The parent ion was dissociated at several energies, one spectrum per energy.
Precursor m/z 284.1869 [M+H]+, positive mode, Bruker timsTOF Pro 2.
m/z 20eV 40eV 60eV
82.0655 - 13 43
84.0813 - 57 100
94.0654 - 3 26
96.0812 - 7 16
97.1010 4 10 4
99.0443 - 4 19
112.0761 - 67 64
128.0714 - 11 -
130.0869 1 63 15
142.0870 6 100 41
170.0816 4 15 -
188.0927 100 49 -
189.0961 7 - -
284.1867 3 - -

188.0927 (C8H14NO4+) is most intense at low collision energy but is overtaken by 84.0813 (C5H10N+) at high collision energy.
formula	C15H25NO4
smiles	CC1CCCC(OCC(=O)N2CCC(C(=O)O)CC2)C1
